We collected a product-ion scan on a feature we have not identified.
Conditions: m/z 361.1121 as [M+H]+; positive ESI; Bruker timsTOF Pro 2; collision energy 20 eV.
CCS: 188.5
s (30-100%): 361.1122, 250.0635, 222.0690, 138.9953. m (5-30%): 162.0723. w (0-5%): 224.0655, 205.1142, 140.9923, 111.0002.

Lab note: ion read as [M+H]+, so M = 361.1121 - 1.0073 = 360.1048 Da.
Mass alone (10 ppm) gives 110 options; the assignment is C19H18ClFN2O2, error +2.1 ppm, RDBE 11.
Going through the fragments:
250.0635 C13H13ClNO2+, loss of C6H6FN
205.1142 C12H14FN2+, loss of C7H5ClO2
162.0723 C10H9FN+, loss of C9H10ClNO2
Cleavage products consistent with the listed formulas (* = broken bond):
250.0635 *C(=O)C1CCN(C(=O)c2ccc(Cl)cc2)CC1
This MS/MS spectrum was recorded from O=C(Nc1ccc(F)cc1)C1CCN(C(=O)c2ccc(Cl)cc2)CC1, which has the formula C19H18ClFN2O2.
